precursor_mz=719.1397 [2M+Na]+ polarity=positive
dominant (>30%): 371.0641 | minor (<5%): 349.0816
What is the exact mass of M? 348.0744. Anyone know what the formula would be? C17H14F2N2O2S. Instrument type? Bruker timsTOF Pro 2. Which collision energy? 20/40/60 eV combined. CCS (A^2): 243.6.
